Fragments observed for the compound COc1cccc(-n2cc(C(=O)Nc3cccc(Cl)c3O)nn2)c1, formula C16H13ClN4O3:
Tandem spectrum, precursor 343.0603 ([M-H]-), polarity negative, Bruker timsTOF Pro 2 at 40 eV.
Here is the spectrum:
107.038 37; 122.062 17; 131.038 100; 142.006 9; 146.062 23; 151.991 62; 166.007 96; 167.987 33; 174.054 4; 191.986 72; 235.050 22; 263.049 5
